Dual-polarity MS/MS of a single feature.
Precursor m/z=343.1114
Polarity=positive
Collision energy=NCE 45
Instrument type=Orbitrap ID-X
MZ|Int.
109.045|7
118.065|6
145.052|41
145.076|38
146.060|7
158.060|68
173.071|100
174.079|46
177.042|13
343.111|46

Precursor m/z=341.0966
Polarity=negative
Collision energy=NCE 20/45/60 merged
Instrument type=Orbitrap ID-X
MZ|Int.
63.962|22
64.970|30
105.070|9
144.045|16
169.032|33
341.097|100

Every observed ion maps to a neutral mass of 342.1041 from 343.1114 as [M+H]+, 342.1039 from 341.0966 as [M-H]-.
1. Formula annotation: C18H18N2O3S
2. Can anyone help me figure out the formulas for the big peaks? from the [M+H]+ precursor, 174.079 C10H10N2O+, 173.071 C10H9N2O+, 158.060 C10H8NO+, 145.076 C9H9N2+, 145.052 C9H7NO+
3. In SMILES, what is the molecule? Cc1ccc(C)cc1S(=O)(=O)NCc1ccc(-c2ccco2)nc1
